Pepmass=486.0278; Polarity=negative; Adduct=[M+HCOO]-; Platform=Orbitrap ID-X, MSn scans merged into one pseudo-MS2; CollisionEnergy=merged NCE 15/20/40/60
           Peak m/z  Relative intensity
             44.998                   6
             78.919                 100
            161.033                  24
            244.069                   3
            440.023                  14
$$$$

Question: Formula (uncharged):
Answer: C18H15BrF3N3O2
Question: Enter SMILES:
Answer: O=C(Cc1ccccc1Br)N1CCN(c2ccnc(C(F)(F)F)c2)C(=O)C1
